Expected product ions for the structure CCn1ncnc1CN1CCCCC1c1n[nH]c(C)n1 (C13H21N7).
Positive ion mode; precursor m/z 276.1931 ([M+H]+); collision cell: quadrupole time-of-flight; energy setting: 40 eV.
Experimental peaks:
82.0652=5;96.0812=24;98.0714=5;110.0717=5;122.0715=4;134.0715=3;136.0875=55;148.0875=10;150.1032=52;162.1031=10;179.1299=100;193.1454=4
